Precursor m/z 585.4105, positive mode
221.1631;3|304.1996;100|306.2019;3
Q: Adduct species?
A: [2M+Na]+
Q: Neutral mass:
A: 281.2103
Q: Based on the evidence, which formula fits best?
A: C15H27N3O2
Q: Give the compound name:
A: 3-[(2,2-dimethylpropanamido)methyl]-N-(prop-2-en-1-yl)piperidine-1-carboxamide
Q: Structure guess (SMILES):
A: C=CCNC(=O)N1CCCC(CNC(=O)C(C)(C)C)C1
Q: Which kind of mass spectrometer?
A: Bruker timsTOF Pro 2
Q: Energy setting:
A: 20/40/60 eV combined
Q: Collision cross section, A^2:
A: 240.7
